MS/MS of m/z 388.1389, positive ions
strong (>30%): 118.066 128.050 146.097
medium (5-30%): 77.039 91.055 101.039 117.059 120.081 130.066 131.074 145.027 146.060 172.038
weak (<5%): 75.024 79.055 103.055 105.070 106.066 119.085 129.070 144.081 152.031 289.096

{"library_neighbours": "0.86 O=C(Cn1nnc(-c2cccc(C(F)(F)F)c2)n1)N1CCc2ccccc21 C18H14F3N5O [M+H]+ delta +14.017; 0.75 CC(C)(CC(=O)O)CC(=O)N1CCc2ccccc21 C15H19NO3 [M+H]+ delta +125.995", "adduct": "[M+H]+", "formula": "C19H16F3N5O", "diagnostic_ions": "77.039 = phenyl", "groups": "amide; benzene ring; trifluoromethyl", "name": "1-(2,3-dihydro-1H-indol-1-yl)-2-{5-[3-(trifluoromethyl)phenyl]-2H-1,2,3,4-tetrazol-2-yl}propan-1-one", "smiles": "CC(C(=O)N1CCc2ccccc21)n1nnc(-c2cccc(C(F)(F)F)c2)n1", "instrument": "Bruker timsTOF Pro 2", "collision_energy": "60 eV", "ccs": "194.5"}
